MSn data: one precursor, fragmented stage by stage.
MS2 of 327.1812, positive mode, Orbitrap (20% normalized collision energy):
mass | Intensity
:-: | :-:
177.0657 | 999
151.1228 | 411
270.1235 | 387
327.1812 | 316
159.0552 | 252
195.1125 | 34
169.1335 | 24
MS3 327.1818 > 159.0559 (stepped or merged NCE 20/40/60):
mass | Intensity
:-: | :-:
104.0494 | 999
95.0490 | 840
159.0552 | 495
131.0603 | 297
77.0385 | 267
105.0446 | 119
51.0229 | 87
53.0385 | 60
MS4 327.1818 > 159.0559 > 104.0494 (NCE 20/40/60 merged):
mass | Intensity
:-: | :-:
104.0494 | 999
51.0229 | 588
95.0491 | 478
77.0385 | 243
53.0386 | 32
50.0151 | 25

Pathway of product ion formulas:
C18H23N4O2+ -(C9H16N2O)-> C9H7N2O+ -(C2HNO)-> C7H6N+
Q: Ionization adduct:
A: [M+H]+
Q: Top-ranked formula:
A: C18H22N4O2
Q: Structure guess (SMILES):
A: Cc1cc(C(=O)N2CCCC(C(=O)NC3CC3)C2)c2[nH]ncc2c1
